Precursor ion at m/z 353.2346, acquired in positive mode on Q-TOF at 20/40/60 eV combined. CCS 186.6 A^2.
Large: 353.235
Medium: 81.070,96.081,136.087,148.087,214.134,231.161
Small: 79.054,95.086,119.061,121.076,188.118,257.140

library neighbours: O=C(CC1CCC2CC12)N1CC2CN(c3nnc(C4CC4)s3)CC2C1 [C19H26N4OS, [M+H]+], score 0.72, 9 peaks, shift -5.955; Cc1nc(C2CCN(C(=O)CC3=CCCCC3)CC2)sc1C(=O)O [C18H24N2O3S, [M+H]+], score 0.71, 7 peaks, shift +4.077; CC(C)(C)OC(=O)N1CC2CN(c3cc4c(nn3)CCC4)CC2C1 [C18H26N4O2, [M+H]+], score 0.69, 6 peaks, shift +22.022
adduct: [M+H]+
candidate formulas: C19H33N2O2P (-1.8 ppm), C21H28N4O (+2.9 ppm), C17H33FO6 (+3.4 ppm), C15H30F2N4O3 (-3.6 ppm), C16H34FN2O3P (-5.1 ppm); 26 CHNOPSFCl formulas within 10 ppm
formula: C21H28N4O
fragments: 231.161 C13H19N4+, 214.134 C13H16N3+, 148.087 C8H10N3+
name: 2-{bicyclo[3.1.0]hexan-2-yl}-1-[6-(2-cyclopropylpyrimidin-4-yl)-3,6-diazabicyclo[3.2.1]octan-3-yl]ethan-1-one
smiles: O=C(CC1CCC2CC12)N1CC2CC(C1)N(c1ccnc(C3CC3)n1)C2
